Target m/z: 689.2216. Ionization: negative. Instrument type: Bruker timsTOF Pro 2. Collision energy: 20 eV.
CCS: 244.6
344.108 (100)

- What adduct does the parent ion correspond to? [2M-H]-
- what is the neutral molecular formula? C17H19N3O3S
- Looking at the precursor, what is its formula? C34H37N6O6S2-
- What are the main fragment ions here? 344.108 C17H18N3O3S-
